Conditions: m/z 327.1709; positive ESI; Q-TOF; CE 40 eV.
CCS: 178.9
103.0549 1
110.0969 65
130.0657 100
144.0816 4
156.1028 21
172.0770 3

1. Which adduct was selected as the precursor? [M+H]+
2. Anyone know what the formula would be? C19H22N2O3
3. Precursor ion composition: C19H23N2O3+
4. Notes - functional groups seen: carboxylic acid; amide; benzene ring; indole; pyrrolidine
5. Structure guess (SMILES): O=C(O)C1C2CCCC2CN1C(=O)CCc1ccc2[nH]ccc2c1
